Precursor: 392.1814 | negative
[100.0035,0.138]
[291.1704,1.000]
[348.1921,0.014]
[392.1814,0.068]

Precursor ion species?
[M-H]-
Possible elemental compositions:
C21H32NO2PS (-1.2 ppm), C23H27N3OS (+3.0 ppm), C19H27N3O6 (-3.3 ppm), C13H25F2N9OS (+4.1 ppm), C25H25F2NO (-4.4 ppm); 41 CHNOPSFCl formulas within 5 ppm
Formula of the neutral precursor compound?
C19H27N3O6
Assign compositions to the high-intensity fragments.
291.1704 C16H23N2O3-; 100.0035 C3H2NO3-
Give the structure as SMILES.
O=C(O)CNC(=O)C1C(=O)N(C2CCCCC2)C(=O)N(C2CCCCC2)C1=O
Any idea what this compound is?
Daprodustat
Instrument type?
Orbitrap ID-X
Which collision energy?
NCE 20%
